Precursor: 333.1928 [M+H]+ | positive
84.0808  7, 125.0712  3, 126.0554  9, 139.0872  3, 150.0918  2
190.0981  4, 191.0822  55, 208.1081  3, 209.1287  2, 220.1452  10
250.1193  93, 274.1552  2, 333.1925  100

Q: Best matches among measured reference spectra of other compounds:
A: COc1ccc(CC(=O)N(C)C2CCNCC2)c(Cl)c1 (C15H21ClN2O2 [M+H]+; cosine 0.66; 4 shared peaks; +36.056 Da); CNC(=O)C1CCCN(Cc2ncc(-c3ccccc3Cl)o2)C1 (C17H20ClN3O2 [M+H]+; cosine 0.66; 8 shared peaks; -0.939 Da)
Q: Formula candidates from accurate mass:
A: C17H24N4O3 (+2.1 ppm), C16H28O7 (+6.1 ppm), C12H22F2N8O (-8.9 ppm); 24 CHNOPSFCl formulas within 10 ppm
Q: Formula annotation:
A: C17H24N4O3
Q: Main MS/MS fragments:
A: 220.1452 C12H18N3O+, 208.1081 C10H14N3O2+, 191.0822 C10H11N2O2+, 190.0981 C10H12N3O+, 126.0554 C6H8NO2+, 125.0712 C6H9N2O+, 84.0808 C5H10N+
Q: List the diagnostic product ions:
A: 84.0808 = tetrahydropyridinium (piperidine type)
Q: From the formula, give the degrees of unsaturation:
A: 8
Q: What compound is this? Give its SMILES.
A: CC(=O)N1CC(C(=O)N2CCCCC2c2nnc(C3CCC3)o2)C1
Q: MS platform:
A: Bruker timsTOF Pro 2
Q: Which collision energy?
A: 20 eV
Q: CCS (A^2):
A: 176.1
